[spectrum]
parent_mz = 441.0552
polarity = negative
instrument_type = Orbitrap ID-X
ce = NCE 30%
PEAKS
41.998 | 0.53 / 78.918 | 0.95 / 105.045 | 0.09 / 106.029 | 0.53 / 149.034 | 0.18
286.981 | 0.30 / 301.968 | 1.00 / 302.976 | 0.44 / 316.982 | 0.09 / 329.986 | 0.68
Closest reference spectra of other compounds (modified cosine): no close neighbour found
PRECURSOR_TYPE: [M-H]-
What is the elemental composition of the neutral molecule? C20H19BrN4O3
2D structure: O=C(Cn1cc(-c2nc(-c3cccc(Br)c3)no2)ccc1=O)NC1CCCC1
